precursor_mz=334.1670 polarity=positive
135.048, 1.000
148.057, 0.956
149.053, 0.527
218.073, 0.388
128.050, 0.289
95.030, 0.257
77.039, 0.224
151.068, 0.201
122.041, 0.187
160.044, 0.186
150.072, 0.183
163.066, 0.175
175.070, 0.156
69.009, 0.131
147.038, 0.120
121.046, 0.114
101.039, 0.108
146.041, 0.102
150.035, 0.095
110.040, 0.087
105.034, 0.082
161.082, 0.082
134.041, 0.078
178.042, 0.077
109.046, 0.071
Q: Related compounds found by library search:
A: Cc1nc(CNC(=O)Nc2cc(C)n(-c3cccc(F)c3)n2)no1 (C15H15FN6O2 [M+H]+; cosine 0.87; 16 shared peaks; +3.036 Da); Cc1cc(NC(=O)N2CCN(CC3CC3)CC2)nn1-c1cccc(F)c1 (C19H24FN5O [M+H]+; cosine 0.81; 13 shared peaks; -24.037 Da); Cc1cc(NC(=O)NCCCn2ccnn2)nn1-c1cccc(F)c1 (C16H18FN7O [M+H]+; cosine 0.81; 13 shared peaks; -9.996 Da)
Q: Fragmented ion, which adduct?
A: [M+H]+
Q: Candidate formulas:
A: C16H20FN5O2 (-1.1 ppm), C16H29ClNO2P (-8.2 ppm), C12H24N5O4P (+9.4 ppm); 35 CHNOPSFCl formulas within 10 ppm
Q: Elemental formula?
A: C16H20FN5O2
Q: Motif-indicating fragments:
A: 109.046 = fluorobenzyl; 77.039 = phenyl
Q: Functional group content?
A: amide, urea, benzene ring, pyrazole, aryl fluoride
Q: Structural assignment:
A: CCCNC(=O)CNC(=O)Nc1cc(C)n(-c2cccc(F)c2)n1
Q: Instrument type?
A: Bruker timsTOF Pro 2
Q: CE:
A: 60 eV
Q: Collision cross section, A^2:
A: 187.4
